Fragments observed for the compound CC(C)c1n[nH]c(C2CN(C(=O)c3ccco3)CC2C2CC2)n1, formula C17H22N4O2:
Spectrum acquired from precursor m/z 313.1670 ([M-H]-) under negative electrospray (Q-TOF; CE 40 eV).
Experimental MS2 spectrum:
92.998 8 C5HO2-
123.081 6
136.088 5 C7H10N3-
148.088 18
149.096 10
163.113 3
174.104 34
175.112 12
186.108 5
188.108 8
188.123 3 C11H14N3-
190.135 100
217.146 13
219.162 27
297.140 6 C16H17N4O2-
313.166 27
